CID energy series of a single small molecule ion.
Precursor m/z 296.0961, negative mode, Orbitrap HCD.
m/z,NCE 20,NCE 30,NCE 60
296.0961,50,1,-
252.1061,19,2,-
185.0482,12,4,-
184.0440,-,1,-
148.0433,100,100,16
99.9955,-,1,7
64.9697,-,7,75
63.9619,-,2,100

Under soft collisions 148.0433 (C5H10NO2S-) leads; under hard collisions 63.9619 (O2S-) leads.
- What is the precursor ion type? [M-H]-
- What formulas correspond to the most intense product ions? 252.1061 C13H18NO2S-; 148.0433 C5H10NO2S-; 64.9697 HO2S-; 63.9619 O2S-
- What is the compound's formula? C14H19NO4S
- Write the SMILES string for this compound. C=CCC(C)NS(=O)(=O)c1cc(C(=O)O)cc(C)c1C
